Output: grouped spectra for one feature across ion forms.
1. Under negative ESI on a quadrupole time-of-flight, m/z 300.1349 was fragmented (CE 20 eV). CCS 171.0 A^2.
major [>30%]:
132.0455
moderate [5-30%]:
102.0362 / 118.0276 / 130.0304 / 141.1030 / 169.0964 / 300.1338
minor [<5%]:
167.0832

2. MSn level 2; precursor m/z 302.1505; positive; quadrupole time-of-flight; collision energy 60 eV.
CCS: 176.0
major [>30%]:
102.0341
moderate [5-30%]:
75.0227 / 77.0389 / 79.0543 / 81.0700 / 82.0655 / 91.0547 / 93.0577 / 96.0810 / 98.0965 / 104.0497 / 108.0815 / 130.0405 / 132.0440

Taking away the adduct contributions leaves 301.1422 from 300.1349 as [M-H]-; 301.1432 from 302.1505 as [M+H]+.
Formula: C16H19N3O3
Fragments: from the [M-H]- precursor, 169.0964 C8H13N2O2-, 141.1030 C7H13N2O-, 132.0455 C8H6NO-, 130.0304 C8H4NO-, 102.0362 C7H4N-
Smiles: CC1CCC(C(N)=O)CN1C(=O)COc1ccc(C#N)cc1
